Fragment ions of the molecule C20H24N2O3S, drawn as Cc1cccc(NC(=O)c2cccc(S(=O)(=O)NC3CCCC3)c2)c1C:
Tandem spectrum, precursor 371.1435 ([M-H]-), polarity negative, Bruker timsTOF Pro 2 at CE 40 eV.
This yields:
# DOMINANT [over 30%]
148.044 [C5H10NO2S-]
# INTERMEDIATE [5 to 30%]
224.076 [C11H14NO2S-], 371.145 [C20H23N2O3S-]
# MINOR [up to 5%]
64.971 [HO2S-], 146.061 [C9H8NO-], 223.100 [C15H13NO-]
